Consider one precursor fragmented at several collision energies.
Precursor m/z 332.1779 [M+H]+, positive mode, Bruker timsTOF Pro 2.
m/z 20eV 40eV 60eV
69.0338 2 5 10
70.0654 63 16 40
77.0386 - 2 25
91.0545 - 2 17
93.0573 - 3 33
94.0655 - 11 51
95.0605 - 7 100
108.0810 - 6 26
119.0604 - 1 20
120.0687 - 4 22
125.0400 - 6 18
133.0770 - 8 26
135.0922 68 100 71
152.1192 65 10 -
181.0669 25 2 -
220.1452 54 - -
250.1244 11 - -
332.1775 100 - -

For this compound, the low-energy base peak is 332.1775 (C18H23FN3O2+) and the high-energy base peak is 95.0605 (C5H7N2+).
Give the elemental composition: C18H22FN3O2
Give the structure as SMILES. c1nn(C)cc1C1CCCN1C(=O)CCCOc1ccccc1F
Compound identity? 4-(2-fluorophenoxy)-1-[2-(1-methyl-1H-pyrazol-4-yl)pyrrolidin-1-yl]butan-1-one
